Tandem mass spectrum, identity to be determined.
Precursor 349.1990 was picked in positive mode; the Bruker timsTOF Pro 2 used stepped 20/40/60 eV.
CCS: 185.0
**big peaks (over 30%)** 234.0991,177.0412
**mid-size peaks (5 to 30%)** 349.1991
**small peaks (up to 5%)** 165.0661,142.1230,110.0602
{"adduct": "[M+H]+", "neutral_mass": "348.1910", "precursor_ion": "C16H25N6O3+", "fragments": "234.0991 C10H12N5O2+; 177.0412 C7H5N4O2+; 142.1230 C8H16NO+", "formula": "C16H24N6O3", "rdbe": "8", "groups": "amide; tertiary amine; morpholine; pyrazole; pyrimidine", "smiles": "CC1CN(CCN(C)C(=O)c2n[nH]c3c(=O)n(C)cnc23)CC(C)O1"}
